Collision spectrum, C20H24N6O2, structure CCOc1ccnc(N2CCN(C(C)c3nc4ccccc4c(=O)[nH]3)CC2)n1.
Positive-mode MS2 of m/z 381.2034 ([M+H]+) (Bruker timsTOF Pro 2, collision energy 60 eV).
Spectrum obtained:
above 30% of base peak: [138.067 [C6H8N3O+] 164.082 [C8H10N3O+]]
5-30%: [95.024 [C4H3N2O+] 96.045 136.087 [C7H10N3+]]
below 5%: [96.081 [C6H10N+] 112.050 166.098 [C8H12N3O+] 192.114 [C10H14N3O+]]
CCS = 197.7
